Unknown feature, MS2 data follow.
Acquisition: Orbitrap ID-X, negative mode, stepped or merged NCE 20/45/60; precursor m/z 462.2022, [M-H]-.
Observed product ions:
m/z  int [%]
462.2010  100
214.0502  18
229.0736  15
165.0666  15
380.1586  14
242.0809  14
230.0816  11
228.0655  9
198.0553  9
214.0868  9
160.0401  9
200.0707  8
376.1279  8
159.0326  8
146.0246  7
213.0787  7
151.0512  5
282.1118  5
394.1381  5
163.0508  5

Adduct [M-H]- -> M = 462.2022 + 1.0073 = 463.2095 Da
There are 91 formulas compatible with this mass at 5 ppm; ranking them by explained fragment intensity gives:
C20H30N7O4P -0.5 ppm, 100%
C19H26FN9O4 +0.6 ppm, 100%
C26H29N3O5 -2.7 ppm, 100%
Parsimony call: C26H29N3O5 (-2.7 ppm, RDBE 14) beats C20H30N7O4P, which covers the fragments equally but needs more heteroatom kinds.
Annotated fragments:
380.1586 C21H22N3O4-, loss of C5H6O
242.0809 C14H12NO3-, loss of C12H16N2O2
230.0816 C13H12NO3-, loss of C13H16N2O2
229.0736 C13H11NO3-, loss of C13H17N2O2
228.0655 C13H10NO3-, loss of C13H18N2O2
214.0502 C12H8NO3-, loss of C14H20N2O2
165.0666 C8H9N2O2-, loss of C18H19NO3
What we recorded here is (-)-Notoamide U, with formula C26H29N3O5 and SMILES CC1(C)C=Cc2c(ccc3c2[N+]([O-])=C2C3(O)CC34NC(=O)C5(CCCN5C3=O)CC4C2(C)C)O1.
Which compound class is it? 1-benzopyrans
